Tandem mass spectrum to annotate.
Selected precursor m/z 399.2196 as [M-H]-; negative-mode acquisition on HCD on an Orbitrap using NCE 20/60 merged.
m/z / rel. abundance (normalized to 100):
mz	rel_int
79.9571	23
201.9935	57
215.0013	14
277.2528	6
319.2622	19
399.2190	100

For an [M-H]- ion, the uncharged species has mass 399.2196 + 1.0073 = 400.2269 Da.
Accurate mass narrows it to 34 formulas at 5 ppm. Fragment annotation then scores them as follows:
C14H33FN6O4S +0.2 ppm, 41%
C23H33N2O2P -2.7 ppm, 59%
C19H38F2O2S2 -3.1 ppm, 59%
C24H33ClN2O -3.2 ppm, 59%
C21H36O5S -3.7 ppm, 84%
The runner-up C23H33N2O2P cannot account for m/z 79.9571, which C21H36O5S explains as O3S-.
Result: C21H36O5S explains the most MS/MS signal at -3.7 ppm, RDBE 4.
Main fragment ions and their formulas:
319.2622 C21H35O2-, loss of sulfur trioxide (O3S)
277.2528 C19H33O-, loss of C2H2O4S
215.0013 C8H7O5S-, loss of C13H28
201.9935 C7H6O5S-, loss of C14H29
79.9571 O3S-, loss of C21H35O2; SO3 radical anion
Structural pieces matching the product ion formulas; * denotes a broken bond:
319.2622 *Oc1cc(O)cc(CCCCCCCCCCCCC(C)C)c1
215.0013 *CCc1cc(O)cc(OS(=O)(=O)O)c1
201.9935 *Cc1cc(O)cc(OS(=O)(=O)O)c1
79.9571 *S(=O)(=O)O
Structure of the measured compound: Panosialin wA, C21H36O5S, CC(C)CCCCCCCCCCCCc1cc(O)cc(OS(=O)(=O)O)c1.
To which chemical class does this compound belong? Organic sulfuric acids and derivatives / Arylsulfates
